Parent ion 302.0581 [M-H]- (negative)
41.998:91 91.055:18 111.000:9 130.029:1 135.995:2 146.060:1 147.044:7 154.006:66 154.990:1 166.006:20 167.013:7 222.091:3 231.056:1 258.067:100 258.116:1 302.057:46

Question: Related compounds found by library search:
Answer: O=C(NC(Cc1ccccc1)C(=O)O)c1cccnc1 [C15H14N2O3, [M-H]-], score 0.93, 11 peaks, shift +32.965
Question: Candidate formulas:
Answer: C10H15ClN5O2P (+0.6 ppm), C16H14ClNO3 (-2.8 ppm), C8H16Cl2FN5O2 (-3.7 ppm), C10H19Cl2NO5 (+4.4 ppm); 26 CHNOPSFCl formulas within 5 ppm
Question: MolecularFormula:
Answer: C16H14ClNO3
Question: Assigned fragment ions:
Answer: 258.067 C15H13ClNO-, 166.006 C8H5ClNO-, 154.006 C7H5ClNO-, 91.055 C7H7-, 41.998 CNO-
Question: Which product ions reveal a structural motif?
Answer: 41.998 = cyanate
Question: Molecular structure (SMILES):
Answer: O=C(NC(Cc1ccccc1)C(=O)O)c1ccc(Cl)cc1
Question: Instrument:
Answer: Orbitrap ID-X, MSn scans merged into one pseudo-MS2
Question: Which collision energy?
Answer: stepped or merged NCE 20/30/40/60
